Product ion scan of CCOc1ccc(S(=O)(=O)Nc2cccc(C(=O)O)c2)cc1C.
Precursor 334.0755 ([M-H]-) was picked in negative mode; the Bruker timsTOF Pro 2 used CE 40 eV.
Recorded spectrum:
peaks = [(105.035, 173, "C7H5O-"), (106.042, 92, "C7H6O-"), (122.037, 180, "C7H6O2-"), (135.045, 104), (168.997, 387, "C7H5O3S-"), (170.004, 134, "C7H6O3S-"), (170.074, 75), (171.012, 168, "C7H7O3S-"), (196.077, 220), (197.085, 1000), (199.043, 241, "C9H11O3S-"), (261.047, 729, "C13H11NO3S-")]
